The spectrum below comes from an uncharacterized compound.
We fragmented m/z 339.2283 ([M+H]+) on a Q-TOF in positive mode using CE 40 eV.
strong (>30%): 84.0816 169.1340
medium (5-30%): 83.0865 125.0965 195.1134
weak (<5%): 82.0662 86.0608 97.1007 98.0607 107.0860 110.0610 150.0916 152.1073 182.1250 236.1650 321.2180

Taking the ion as [M+H]+, the neutral mass is 339.2283 - 1.0073 = 338.2210 Da.
Elemental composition C18H30N2O4 (+1.4 ppm, RDBE 5), picked from 24 formulas within 10 ppm.
Main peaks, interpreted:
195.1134 C10H15N2O2+, loss of C8H16O2
169.1340 C9H17N2O+, loss of C9H14O3
125.0965 C8H13O+, loss of C10H18N2O3
107.0860 C8H11+, loss of C10H20N2O4
98.0607 C5H8NO+, loss of C13H23NO3
84.0816 C5H10N+, loss of C13H21NO4; tetrahydropyridinium (piperidine type)
83.0865 C6H11+, loss of C12H20N2O4
Fragments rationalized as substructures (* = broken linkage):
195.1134 *C(=O)N1CCCC(N2CCCC2=O)C1
169.1340 *N1CCCC(N2CCCC2=O)C1
98.0607 *C(*)N1CCCC1=O
84.0816 *C1CCCN(*)C1
All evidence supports C18H30N2O4 with the connectivity C(=O)(N1CCCC(N2CCCC2=O)C1)C(C)(CC(=O)O)CC(C)C.
